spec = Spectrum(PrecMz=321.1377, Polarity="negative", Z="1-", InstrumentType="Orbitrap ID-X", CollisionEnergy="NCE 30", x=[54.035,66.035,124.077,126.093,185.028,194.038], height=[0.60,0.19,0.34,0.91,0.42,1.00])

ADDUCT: [M-H]-
NEUTRAL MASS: 322.1448
PRECURSOR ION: C17H22ClN2O2-
FORMULA: C17H23ClN2O2
SMILES: CCC(NC(=O)N1C2CCC1C(CO)C2)c1ccc(Cl)cc1
